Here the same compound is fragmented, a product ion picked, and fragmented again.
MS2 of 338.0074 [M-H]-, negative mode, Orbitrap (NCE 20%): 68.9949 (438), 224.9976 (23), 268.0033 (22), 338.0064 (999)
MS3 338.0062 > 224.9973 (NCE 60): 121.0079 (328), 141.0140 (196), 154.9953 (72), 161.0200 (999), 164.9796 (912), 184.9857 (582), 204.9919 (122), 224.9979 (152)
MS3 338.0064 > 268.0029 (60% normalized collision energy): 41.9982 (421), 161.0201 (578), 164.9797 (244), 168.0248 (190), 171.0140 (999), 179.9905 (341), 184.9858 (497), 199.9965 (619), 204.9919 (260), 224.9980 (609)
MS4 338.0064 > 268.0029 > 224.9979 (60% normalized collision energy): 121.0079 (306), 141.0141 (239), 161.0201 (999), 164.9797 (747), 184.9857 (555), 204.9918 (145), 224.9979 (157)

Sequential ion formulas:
C13H6F6NOS- -(C2H2F3NO)-> C11H4F3S-
C13H6F6NOS- -(CHF3)-> C12H5F3NOS- -(CHNO)-> C11H4F3S-
FORMULA	C13H7F6NOS
NAME	2,2,2-trifluoro-N-{5-[2-(trifluoromethyl)phenyl]-2-thienyl}acetamide
SMILES	O=C(Nc1ccc(-c2ccccc2C(F)(F)F)s1)C(F)(F)F
